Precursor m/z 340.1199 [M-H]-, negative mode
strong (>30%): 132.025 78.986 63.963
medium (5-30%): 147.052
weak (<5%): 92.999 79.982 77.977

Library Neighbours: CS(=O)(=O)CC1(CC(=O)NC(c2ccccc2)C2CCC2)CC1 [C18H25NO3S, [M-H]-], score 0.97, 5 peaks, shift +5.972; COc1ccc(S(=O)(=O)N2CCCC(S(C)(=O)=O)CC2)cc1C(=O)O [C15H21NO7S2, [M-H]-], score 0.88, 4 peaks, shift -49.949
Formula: C14H22F3NO3S
Precursor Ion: C14H21F3NO3S-
Fragments: 78.986 CH3O2S-; 77.977 CH2O2S-; 63.963 O2S-
Smiles: C1CCCC(NC(=O)CC2(CS(C)(=O)=O)CC2)C1C(F)(F)F
Name: 2-[1-(methanesulfonylmethyl)cyclopropyl]-N-[2-(trifluoromethyl)cyclohexyl]acetamide
Instrument: Bruker timsTOF Pro 2
Collision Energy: 60 eV
Ccs: 171.4
